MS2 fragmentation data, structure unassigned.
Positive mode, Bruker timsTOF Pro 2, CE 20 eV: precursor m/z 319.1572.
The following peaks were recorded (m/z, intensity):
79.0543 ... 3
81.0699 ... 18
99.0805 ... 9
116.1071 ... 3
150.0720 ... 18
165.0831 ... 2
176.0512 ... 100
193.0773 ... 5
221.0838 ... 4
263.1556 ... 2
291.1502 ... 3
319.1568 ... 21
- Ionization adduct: [M+H]+
- Calculate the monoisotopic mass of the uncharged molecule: 318.1492
- Precursor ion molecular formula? C16H20FN4O2+
- Determine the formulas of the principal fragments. 221.0838 C10H10FN4O+, 116.1071 C6H14NO+, 99.0805 C6H11O+, 81.0699 C6H9+
- Give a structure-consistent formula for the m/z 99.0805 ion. C6H11O+
- Assign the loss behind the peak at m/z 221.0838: C6H10O
- Chemical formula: C16H19FN4O2
- Calculate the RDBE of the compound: 9
- Substructures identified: amide; benzene ring; aryl fluoride
- 2D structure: Cc1cc(F)cc(-n2cc(C(=O)NC3CCCOCC3)nn2)c1
